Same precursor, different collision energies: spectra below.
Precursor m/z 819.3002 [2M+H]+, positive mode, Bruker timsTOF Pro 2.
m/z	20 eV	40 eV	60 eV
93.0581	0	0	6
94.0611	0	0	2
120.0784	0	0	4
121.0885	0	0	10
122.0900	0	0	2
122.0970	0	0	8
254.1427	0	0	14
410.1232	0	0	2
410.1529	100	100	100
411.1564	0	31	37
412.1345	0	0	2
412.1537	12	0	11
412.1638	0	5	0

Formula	C22H23N3O3S
Smiles	O=S(=O)(Nc1ccccc1)c1ccc(C(=O)NCC(C)(C)c2ccncc2)cc1
